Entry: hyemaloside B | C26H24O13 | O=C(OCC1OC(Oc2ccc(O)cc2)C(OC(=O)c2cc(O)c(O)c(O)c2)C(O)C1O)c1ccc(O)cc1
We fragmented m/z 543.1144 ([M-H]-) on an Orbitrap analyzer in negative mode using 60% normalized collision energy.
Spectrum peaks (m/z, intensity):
{peak(137.024, 100)(C7H5O3-) peak(125.024, 79)(C6H5O3-) peak(93.034, 48)(C6H5O-) peak(169.014, 34)(C7H5O5-) peak(123.008, 27)(C6H3O3-) peak(124.016, 25)(C6H4O3-) peak(109.029, 10)(C6H5O2-) peak(71.013, 9)(C3H3O2-) peak(107.013, 8)(C6H3O2-) peak(151.003, 8)(C7H3O4-) peak(44.998, 8)(CHO2-) peak(113.024, 6)(C5H5O3-) peak(108.021, 5)(C6H4O2-)}
